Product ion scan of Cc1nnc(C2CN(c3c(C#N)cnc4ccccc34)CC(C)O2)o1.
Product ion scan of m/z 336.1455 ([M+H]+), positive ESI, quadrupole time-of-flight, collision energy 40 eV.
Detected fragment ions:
above 30% of base peak | 252.1137 [C15H14N3O+] / 210.0670 [C12H8N3O+] / 182.0719 [C11H8N3+] / 155.0612 [C10H7N2+]
5-30% | 336.1454 [C18H18N5O2+] / 237.0778 [C13H9N4O+] / 234.1026 [C15H12N3+] / 224.1189 [C14H14N3+] / 222.1031 [C14H12N3+] / 210.1019 [C13H12N3+] / 209.0856 / 208.0879 [C13H10N3+] / 196.0515 / 195.0793 / 194.0726 [C12H8N3+] / 184.0907 / 183.0922 [C12H11N2+] / 181.0655 / 169.0729 / 168.0685 [C11H8N2+]
CCS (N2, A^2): 179.9
